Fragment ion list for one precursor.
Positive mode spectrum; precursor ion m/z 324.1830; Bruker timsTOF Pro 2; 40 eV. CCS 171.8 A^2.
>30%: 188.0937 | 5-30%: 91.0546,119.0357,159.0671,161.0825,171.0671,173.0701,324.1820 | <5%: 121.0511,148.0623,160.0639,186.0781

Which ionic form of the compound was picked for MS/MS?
[M+H]+
Elemental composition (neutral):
C18H21N5O
What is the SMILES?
c1ccc(CCCOC2CCN(c3ncnc4nc[nH]c34)C2)cc1
Identity:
6-[3-(3-phenylpropoxy)pyrrolidin-1-yl]-7H-purine
